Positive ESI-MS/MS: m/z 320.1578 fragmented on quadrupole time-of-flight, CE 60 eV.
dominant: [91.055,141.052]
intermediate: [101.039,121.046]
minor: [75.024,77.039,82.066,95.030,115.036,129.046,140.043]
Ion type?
[M+H]+
Formula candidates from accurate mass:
C17H19F2N3O (+2.8 ppm), C13H26N3O2PS (+6.9 ppm), C8H23ClFN7O3 (-9.3 ppm); 30 CHNOPSFCl formulas within 10 ppm
Which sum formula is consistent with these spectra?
C17H19F2N3O
Predicted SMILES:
FC(F)c1cccc(CN2CCC(Oc3cnccn3)CC2)c1
Which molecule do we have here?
2-[(1-{[3-(difluoromethyl)phenyl]methyl}piperidin-4-yl)oxy]pyrazine
